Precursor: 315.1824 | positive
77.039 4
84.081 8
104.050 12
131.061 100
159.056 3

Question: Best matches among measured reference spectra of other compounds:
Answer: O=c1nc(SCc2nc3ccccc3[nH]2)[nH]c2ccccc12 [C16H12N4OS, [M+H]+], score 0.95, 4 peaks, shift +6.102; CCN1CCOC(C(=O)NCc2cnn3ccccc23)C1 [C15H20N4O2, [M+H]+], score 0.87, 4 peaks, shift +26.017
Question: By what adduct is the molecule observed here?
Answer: [M+H]+
Question: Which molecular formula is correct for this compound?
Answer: C17H22N4O2
Question: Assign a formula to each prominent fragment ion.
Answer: 131.061 C8H7N2+; 104.050 C7H6N+; 84.081 C5H10N+
Question: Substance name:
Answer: 1-{2-[3-(dimethylamino)piperidin-1-yl]-2-oxoethyl}-1,2-dihydroquinoxalin-2-one
Question: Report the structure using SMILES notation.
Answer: CN(C)C1CCCN(C(=O)Cn2c(=O)cnc3ccccc32)C1
Question: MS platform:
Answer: Bruker timsTOF Pro 2
Question: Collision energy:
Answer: 60 eV
